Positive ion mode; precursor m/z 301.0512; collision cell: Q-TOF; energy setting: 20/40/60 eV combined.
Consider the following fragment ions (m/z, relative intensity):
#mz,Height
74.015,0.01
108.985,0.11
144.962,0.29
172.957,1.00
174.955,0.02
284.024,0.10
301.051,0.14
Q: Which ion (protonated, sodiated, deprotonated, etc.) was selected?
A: [M+H]+
Q: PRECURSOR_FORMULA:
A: C13H15Cl2N2O2+
Q: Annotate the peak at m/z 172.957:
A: C7H3Cl2O+
Q: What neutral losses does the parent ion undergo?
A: H3N (ammonia) to 284.024
Q: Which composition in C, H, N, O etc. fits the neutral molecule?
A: C13H14Cl2N2O2
Q: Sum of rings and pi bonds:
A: 7
Q: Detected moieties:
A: amide, benzene ring, pyrrolidine, aryl chloride
Q: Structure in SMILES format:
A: CC1CN(C(=O)c2ccc(Cl)cc2Cl)CC1C(N)=O
